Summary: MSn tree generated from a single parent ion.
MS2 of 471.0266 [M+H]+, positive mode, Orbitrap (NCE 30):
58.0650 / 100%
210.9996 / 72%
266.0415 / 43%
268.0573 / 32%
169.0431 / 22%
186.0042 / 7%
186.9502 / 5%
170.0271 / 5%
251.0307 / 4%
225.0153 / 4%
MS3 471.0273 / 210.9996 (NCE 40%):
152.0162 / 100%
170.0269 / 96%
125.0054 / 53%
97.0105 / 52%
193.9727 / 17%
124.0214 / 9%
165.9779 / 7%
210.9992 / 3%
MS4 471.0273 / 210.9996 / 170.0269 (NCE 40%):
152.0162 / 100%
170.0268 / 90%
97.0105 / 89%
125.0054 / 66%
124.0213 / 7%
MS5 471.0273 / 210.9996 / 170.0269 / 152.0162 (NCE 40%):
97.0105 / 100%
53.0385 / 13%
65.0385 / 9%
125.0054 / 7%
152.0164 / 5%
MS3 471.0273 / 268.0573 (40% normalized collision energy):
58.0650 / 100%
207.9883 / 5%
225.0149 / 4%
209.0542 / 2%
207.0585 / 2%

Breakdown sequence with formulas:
C16H20BrN6O2S2+, minus C8H13BrN4O gives C8H7N2OS2+
C16H20BrN6O2S2+, minus C5H6BrN3O gives C11H14N3OS2+
1. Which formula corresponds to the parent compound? C16H19BrN6O2S2
2. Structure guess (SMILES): CCN1CCc2c(sc(NC(=S)NC(=O)c3c(Br)cnn3C)c2C(N)=O)C1
